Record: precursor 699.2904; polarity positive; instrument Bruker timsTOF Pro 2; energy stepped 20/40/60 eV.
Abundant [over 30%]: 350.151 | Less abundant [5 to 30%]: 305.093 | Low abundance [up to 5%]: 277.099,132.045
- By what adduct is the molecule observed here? [2M+H]+
- Mass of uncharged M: 349.1426
- Top-ranked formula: C20H19N3O3
- Which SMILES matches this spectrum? CCNC(=O)c1cccc(NC(=O)Cn2ccc(=O)c3ccccc32)c1
